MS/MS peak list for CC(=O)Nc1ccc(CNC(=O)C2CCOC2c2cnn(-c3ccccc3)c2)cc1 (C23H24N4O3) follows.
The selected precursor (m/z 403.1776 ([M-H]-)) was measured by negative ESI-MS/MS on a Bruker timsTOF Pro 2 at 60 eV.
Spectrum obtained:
# short (up to 5%)
143.062 [C9H7N2-]; 80.050 [C5H6N-]; 90.035 [C6H4N-]; 213.102 [C13H13N2O-]; 132.080 [C9H10N-]
# medium (5 to 30%)
195.092 [C13H11N2-]; 92.051 [C6H6N-]
# tall (over 30%)
183.093 [C12H11N2-]
